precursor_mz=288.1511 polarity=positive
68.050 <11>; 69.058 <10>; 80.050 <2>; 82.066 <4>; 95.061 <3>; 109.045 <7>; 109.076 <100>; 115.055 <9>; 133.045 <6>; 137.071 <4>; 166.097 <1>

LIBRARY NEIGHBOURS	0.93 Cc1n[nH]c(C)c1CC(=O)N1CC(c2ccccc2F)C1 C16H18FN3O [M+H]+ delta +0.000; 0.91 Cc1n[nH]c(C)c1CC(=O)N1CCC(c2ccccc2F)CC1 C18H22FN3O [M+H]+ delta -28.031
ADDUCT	[M+H]+
NEUTRAL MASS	287.1434
FORMULA	C16H18FN3O
PRECURSOR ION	C16H19FN3O+
FRAGMENTS	115.055 C9H7+, 109.076 C6H9N2+, 109.045 C7H6F+, 69.058 C4H7N+, 68.050 C4H6N+
DIAGNOSTIC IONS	109.045 = fluorobenzyl
SMILES	Cc1n[nH]c(C)c1CC(=O)N1CCC1c1cccc(F)c1
INSTRUMENT	Bruker timsTOF Pro 2
COLLISION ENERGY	60 eV
CCS	171.8
